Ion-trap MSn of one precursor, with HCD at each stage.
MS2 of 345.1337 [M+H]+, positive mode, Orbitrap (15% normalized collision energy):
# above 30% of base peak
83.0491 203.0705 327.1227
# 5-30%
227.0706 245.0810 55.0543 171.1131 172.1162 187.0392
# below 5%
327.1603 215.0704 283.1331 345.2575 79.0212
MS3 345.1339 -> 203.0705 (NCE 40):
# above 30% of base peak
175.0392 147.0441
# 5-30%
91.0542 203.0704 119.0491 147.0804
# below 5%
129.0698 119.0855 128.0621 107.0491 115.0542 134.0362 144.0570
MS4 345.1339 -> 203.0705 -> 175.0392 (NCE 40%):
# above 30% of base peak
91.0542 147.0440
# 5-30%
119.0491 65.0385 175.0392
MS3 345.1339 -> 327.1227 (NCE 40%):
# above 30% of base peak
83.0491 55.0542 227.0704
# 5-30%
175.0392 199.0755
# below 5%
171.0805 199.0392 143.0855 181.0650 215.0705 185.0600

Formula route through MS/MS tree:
C19H21O6+ -(C7H10O3)-> C12H11O3+ -(C2H4)-> C10H7O3+
C19H21O6+ -(H2O)-> C19H19O5+
- Chemical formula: C19H20O6
- Biosynthetic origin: Shikimates and Phenylpropanoids / Coumarins
- Title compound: Qianhucoumarin A
- Can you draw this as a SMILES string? CC=C(C)C(=O)OC1c2c(ccc3ccc(=O)oc23)OC(C)(C)C1O
- Organisms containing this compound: Peucedanum japonicum
